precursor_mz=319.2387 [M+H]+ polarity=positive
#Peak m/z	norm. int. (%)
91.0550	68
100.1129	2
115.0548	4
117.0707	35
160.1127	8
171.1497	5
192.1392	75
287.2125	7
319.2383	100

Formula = C19H30N2O2
Fragments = 192.1392 C12H18NO+; 117.0707 C9H9+; 91.0550 C7H7+
Groups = amide, methoxy, tertiary amine, benzene ring
Smiles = COCC(Cc1ccccc1)N(C)CC(=O)NC1CCCCC1
Name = N-cyclohexyl-2-[(1-methoxy-3-phenylpropan-2-yl)(methyl)amino]acetamide
Instrument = Bruker timsTOF Pro 2
Collision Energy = stepped 20/40/60 eV
Ccs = 183.1
